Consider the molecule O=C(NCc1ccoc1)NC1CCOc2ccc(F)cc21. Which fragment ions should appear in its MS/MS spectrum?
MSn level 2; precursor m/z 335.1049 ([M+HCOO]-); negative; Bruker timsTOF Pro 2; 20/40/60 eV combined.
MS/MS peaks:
111.0264 100 C6H4FO-
138.0350 7
138.0385 6
166.0661 38
166.0692 8 C9H9FNO-
269.0922 5 C15H13N2O3-
289.1022 16 C15H14FN2O3-
Ion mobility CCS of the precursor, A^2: 177.1
